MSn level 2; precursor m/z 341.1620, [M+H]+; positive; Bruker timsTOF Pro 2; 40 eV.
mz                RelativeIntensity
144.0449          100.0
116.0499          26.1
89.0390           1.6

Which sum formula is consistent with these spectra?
C18H20N4O3
What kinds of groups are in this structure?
amide, benzene ring, indole, morpholine
Resolved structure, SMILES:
CC(C)c1nnc(C2CN(C(=O)c3ccc4cc[nH]c4c3)CCO2)o1
